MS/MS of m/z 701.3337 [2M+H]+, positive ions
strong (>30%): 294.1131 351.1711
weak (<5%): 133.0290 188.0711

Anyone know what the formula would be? C21H22N2O3
Functional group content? amide, methoxy, benzene ring
What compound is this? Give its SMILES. COc1cccc2c1CN(C(=O)c1cccc(C(=O)NC3CC3)c1)CC2
Which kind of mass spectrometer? Bruker timsTOF Pro 2
CE: 40 eV
CCS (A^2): 254.4
